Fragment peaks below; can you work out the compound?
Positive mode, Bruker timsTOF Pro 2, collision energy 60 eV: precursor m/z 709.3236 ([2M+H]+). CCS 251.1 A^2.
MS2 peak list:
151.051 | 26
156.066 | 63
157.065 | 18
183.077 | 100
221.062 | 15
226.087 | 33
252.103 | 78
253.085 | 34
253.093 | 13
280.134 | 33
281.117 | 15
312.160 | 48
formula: C20H22N2O4
smiles: CCOc1ccc2ccccc2c1C1NC(=O)N(C)C(C)=C1C(=O)OC
